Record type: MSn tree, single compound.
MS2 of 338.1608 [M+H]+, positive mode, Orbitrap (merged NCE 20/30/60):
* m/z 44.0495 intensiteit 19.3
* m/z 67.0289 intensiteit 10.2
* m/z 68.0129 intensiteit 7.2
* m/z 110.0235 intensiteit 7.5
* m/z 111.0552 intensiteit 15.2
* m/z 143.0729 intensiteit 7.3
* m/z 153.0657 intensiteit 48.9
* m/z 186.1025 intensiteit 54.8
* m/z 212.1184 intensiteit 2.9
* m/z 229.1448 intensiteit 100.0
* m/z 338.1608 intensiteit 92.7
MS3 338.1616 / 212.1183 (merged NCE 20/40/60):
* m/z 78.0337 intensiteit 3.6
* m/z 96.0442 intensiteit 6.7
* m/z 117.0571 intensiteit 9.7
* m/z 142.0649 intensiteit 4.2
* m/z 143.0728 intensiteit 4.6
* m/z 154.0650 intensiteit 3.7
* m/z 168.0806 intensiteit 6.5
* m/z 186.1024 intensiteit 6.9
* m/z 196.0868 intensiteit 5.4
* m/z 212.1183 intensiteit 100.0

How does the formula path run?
C18H20N5O2+, minus C5H6N2O2 gives C13H14N3+
formula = C18H19N5O2
smiles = c1(C(=O)NCCn2nc(-c3ccccn3)cc2C2CC2)cnoc1C
